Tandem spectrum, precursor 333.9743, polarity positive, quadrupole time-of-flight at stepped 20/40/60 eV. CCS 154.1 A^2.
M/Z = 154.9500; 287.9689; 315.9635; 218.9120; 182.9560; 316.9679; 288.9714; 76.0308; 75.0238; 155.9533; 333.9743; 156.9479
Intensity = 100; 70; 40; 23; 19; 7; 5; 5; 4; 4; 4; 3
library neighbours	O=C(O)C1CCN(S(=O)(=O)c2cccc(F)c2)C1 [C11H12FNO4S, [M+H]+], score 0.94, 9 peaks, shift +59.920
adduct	[M+H]+
neutral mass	332.9670
formula	C11H12BrNO4S
rdbe	6
smiles	O=C(O)C1CCN(S(=O)(=O)c2ccccc2Br)C1
